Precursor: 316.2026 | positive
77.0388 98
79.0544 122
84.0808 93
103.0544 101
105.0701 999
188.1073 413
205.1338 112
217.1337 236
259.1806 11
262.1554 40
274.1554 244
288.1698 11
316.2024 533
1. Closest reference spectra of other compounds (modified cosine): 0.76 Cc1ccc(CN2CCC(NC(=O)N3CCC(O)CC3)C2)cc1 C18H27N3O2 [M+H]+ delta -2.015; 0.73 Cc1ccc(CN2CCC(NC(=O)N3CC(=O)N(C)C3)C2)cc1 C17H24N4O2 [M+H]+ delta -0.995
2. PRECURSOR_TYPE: [M+H]+
3. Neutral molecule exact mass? 315.1947
4. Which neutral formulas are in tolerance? C11H25N9S (-0.1 ppm), C15H26FN3O3 (-1.6 ppm), C18H25N3O2 (+2.1 ppm), C15H29ClF3N (+4.0 ppm), C13H23F2N7 (-9.4 ppm); 18 CHNOPSFCl formulas within 10 ppm
5. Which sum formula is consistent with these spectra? C18H25N3O2
6. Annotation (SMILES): CC1CCN1CC(=O)NCc1cccc(CN2CCCC2=O)c1
7. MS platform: Bruker timsTOF Pro 2
8. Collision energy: stepped 20/40/60 eV
9. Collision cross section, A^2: 170.2
